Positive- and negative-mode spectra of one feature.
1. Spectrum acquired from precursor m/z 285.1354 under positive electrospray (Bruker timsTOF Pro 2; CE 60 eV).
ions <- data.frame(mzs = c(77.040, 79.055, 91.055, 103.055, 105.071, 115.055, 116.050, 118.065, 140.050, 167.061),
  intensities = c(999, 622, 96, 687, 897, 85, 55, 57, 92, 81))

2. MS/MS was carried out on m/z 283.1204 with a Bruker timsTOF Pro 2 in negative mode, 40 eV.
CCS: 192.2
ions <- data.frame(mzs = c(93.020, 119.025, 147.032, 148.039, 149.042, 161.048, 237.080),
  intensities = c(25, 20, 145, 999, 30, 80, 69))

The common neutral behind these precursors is 284.1281 from 285.1354 as [M+H]+; 284.1277 from 283.1204 as [M-H]-.
Question: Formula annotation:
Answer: C15H16N4O2
Question: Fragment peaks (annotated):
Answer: from the [M+H]+ precursor, 105.071 C8H9+; 103.055 C8H7+; 91.055 C7H7+; 79.055 C6H7+; 77.040 C6H5+
Question: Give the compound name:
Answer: N-{[3-(methoxymethyl)phenyl]methyl}-3-methyl-[1,2]oxazolo[5,4-d]pyrimidin-4-amine
Question: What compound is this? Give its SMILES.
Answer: COCc1cccc(CNc2ncnc3onc(C)c23)c1
